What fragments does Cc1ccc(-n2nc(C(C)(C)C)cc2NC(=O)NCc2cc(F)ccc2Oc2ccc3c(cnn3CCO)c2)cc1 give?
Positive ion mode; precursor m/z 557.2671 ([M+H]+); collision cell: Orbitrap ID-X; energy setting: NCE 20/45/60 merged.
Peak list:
strong (>30%): 174.1028 [C10H12N3+] 200.0820 [C11H10N3O+] 230.1655 [C14H20N3+] 256.1447 [C15H18N3O+]
medium (5-30%): 57.0698 [C4H9+] 120.0807 133.0760 [C8H9N2+] 147.0917 [C9H11N2+] 557.2691 [C31H34FN6O3+]
weak (<5%): 130.0651 [C9H8N+] 132.0682 157.0762 [C10H9N2+] 215.1417 241.1208 267.0932 [C16H12FN2O+] 285.1044 [C16H14FN2O2+]
